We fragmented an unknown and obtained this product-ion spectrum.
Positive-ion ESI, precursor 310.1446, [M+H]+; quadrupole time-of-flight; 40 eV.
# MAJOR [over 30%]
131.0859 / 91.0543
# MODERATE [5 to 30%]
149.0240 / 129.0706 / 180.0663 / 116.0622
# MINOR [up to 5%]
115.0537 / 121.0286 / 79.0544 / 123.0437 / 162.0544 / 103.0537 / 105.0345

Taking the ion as [M+H]+, the neutral mass is 310.1446 - 1.0073 = 309.1373 Da.
Candidate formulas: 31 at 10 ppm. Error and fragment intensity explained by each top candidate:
C12H19N7OS +0.5 ppm, 100%
C16H20FNO4 -1.0 ppm, 100%
C19H19NO3 +2.7 ppm, 100%
Coverage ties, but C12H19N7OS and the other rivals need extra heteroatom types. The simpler C19H19NO3 is right (+2.7 ppm; RDBE 11).
So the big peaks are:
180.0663 C9H10NO3+, loss of C10H10
149.0240 C8H5O3+, loss of C11H15N
131.0859 C10H11+, loss of C9H9NO3
129.0706 C10H9+, loss of C9H11NO3
91.0543 C7H7+, loss of C12H13NO3; benzyl/tropylium
What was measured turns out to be CN(C(=O)c1ccc(C(=O)O)cc1)C1CCc2ccccc2C1, i.e. C19H19NO3.
